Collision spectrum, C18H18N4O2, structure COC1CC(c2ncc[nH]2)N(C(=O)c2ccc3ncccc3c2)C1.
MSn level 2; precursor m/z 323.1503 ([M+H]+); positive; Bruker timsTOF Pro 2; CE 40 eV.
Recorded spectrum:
strong (>30%): 119.0606 128.0496 156.0448
weak (<5%): 78.0341 95.0607
Collision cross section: 179.1
